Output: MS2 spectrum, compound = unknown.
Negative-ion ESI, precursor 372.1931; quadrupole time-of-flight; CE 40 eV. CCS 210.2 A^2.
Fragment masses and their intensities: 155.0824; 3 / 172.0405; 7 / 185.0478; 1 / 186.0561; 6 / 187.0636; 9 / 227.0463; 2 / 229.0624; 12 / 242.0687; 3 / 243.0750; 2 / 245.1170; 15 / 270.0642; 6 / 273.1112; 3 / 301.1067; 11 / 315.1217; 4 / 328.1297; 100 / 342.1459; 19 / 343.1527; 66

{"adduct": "[M-H]-", "neutral_mass": "373.2002", "precursor_ion": "C20H26N3O4-", "fragments": "343.1527 C18H21N3O4-; 342.1459 C18H20N3O4-; 328.1297 C17H18N3O4-; 301.1067 C15H15N3O4-; 229.0624 C12H9N2O3-; 187.0636 C11H9NO2-; 186.0561 C11H8NO2-; 172.0405 C10H6NO2-", "formula": "C20H27N3O4", "rdbe": "9", "groups": "amide, benzene ring, indole", "smiles": "CCOc1cc2c(c3[nH]c(C(=O)NCC(=O)NC(C)(C)C)cc13)OC(C)C2", "name": "N-tert-butyl-2-({5-ethoxy-2-methyl-2H,3H,8H-furo[3,2-g]indol-7-yl}formamido)acetamide"}
